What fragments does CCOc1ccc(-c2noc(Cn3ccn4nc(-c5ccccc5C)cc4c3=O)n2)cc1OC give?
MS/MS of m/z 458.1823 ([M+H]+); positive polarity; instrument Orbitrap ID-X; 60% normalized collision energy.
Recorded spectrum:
mz,intensity,formula
208.0868,15,C13H10N3+
226.0974,26,C13H12N3O+
238.0973,100,C14H12N3O+
